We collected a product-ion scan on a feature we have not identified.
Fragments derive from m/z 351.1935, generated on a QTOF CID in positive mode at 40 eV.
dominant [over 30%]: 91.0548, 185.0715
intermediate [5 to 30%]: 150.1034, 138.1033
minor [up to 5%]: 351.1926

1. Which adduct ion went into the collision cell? [M+H]+
2. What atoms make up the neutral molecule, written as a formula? C19H22N6O
3. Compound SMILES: O=C(NCc1nnc2n1CCCCC2)c1cnn(Cc2ccccc2)c1
